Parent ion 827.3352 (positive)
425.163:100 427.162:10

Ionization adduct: [2M+Na]+. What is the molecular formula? C20H26N4O3S. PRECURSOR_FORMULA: C40H52N8NaO6S2+. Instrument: Bruker timsTOF Pro 2. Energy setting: stepped 20/40/60 eV. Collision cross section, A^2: 279.2.
